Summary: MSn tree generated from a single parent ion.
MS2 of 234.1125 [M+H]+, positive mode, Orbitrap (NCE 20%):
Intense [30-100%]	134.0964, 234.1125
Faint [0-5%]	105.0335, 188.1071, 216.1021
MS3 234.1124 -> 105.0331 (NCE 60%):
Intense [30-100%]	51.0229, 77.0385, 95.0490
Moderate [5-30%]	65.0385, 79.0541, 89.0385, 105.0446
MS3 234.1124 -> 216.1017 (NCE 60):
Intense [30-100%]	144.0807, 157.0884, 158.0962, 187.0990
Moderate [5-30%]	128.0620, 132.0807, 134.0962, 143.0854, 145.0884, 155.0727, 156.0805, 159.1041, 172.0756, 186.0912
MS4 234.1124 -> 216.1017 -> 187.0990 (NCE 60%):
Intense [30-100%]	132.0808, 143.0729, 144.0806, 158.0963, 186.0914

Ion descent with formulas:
C13H16NO3+ -(H2O)-> C13H14NO2+ -(CHO)-> C12H13NO+
1. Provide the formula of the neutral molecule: C13H15NO3
2. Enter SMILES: Cc1cccc(N2CC(C(=O)O)CC2=O)c1C
